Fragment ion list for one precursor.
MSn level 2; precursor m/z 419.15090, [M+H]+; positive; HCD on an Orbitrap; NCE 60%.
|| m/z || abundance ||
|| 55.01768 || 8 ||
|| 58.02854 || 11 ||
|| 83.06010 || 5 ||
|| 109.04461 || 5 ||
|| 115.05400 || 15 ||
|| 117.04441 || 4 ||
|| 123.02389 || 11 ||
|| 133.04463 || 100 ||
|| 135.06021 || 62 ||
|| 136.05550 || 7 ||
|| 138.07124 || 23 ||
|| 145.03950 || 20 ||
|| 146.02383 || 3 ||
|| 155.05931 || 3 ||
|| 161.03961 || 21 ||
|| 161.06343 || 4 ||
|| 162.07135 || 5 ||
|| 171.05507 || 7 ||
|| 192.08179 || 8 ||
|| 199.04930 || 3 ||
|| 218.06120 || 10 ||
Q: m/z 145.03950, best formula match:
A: C8H5N2O+
Q: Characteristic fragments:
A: 109.04461 = fluorobenzyl
Q: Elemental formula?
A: C23H19FN4O3
Q: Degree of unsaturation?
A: 16
Q: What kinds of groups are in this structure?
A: amide; lactam; benzene ring; aryl fluoride; alkyne
Q: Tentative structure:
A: C#CCNC(=O)c1cccc(-c2noc(C3CC(=O)N(C)C3c3ccc(F)cc3)n2)c1
